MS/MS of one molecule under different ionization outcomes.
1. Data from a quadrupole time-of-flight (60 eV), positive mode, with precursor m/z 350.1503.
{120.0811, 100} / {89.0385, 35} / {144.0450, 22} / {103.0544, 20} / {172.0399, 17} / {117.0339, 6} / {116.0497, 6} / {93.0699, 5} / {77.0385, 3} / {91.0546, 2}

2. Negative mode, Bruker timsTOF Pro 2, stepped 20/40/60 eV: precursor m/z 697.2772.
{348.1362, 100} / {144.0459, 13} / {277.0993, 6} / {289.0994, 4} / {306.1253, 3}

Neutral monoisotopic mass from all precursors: 349.1430 from 350.1503 as [M+H]+; 349.1422 from 697.2772 as [2M-H]-.
formula	C20H19N3O3
fragments	from the [2M-H]- precursor, 348.1362 C20H18N3O3-; 289.0994 C18H13N2O2-; 277.0993 C17H13N2O2-; 144.0459 C9H6NO-
smiles	CC(=O)NCC(NC(=O)c1c[nH]c(=O)c2ccccc12)c1ccccc1
